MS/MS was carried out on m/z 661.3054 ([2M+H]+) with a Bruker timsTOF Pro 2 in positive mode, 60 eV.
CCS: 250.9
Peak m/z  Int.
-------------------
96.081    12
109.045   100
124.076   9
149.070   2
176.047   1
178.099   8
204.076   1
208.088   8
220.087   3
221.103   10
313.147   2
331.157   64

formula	C17H19FN4O2
fragments	331.157 C17H20FN4O2+, 109.045 C7H6F+, 96.081 C6H10N+
groups	amide; secondary amine; benzene ring; pyrrolidine; aryl fluoride
smiles	O=C(Cc1noc(C23CCC2CNC3)n1)NCc1ccccc1F
